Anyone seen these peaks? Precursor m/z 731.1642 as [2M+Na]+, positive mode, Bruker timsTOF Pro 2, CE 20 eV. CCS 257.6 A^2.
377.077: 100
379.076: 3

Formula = C16H19FN2O2S2
